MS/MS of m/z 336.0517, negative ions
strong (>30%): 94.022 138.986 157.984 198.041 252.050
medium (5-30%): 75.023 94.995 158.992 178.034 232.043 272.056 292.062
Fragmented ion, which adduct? [M-H]-
Neutral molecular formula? C13H14F3NO4S
Can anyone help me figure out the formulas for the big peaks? 292.062 C12H13F3NO2S-, 252.050 C12H11FNO2S-, 198.041 C6H10F2NO2S-, 178.034 C6H9FNO2S-, 158.992 C6H4FO2S-, 157.984 C6H3FO2S-, 138.986 C6H3O2S-, 94.022 C6H3F-
IHD? 6
Substructures: carboxylic acid, sulfonamide, benzene ring, aryl fluoride
Please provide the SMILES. CC1(CC(F)F)CN(S(=O)(=O)c2ccc(C(=O)O)cc2F)C1
Name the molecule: 4-{[3-(2,2-difluoroethyl)-3-methylazetidin-1-yl]sulfonyl}-3-fluorobenzoic acid
Which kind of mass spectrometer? Bruker timsTOF Pro 2
Collision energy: 40 eV
CCS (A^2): 248.4
